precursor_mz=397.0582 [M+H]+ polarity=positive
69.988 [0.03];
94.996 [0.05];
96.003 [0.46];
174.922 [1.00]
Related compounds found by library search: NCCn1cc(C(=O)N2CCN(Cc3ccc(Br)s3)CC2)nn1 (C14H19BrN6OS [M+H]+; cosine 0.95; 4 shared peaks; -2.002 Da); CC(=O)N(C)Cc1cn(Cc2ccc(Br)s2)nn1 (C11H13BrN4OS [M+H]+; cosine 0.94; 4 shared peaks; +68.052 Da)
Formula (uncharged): C17H21BrN2O2S
RDBE: 8
Inferred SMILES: CCOc1ccccc1NC(=O)C(C)N(C)Cc1ccc(Br)s1
Instrument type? Bruker timsTOF Pro 2
CE: 60 eV
Collision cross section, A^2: 188.0
